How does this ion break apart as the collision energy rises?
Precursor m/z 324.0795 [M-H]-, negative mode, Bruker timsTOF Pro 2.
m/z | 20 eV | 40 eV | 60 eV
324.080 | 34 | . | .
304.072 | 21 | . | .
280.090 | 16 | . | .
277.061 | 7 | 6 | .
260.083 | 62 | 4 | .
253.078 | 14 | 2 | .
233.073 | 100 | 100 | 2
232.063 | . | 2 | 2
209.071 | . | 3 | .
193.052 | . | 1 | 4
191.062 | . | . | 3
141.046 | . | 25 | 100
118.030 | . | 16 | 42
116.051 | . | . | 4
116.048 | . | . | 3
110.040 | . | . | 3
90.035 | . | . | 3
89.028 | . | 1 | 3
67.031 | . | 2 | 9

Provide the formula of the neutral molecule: C17H12FN3O3. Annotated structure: O=C(O)c1ccc(F)c(NC(=O)c2cccc(-n3cccn3)c2)c1.
